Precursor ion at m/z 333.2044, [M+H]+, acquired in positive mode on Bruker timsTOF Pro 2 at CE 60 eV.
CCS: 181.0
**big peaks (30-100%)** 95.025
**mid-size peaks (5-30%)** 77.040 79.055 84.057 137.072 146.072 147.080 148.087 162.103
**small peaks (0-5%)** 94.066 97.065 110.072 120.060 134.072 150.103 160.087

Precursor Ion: C16H25N6O2+
Fragments: 162.103 C9H12N3+; 148.087 C8H10N3+; 146.072 C8H8N3+; 137.072 C7H9N2O+; 95.025 C4H3N2O+; 84.057 C3H6N3+; 79.055 C6H7+; 77.040 C6H5+
Formula: C16H24N6O2
Groups: amide, alcohol, pyrazole
Smiles: CCCn1nccc1C(=O)NCC1CC(c2nncn2C)CC1O
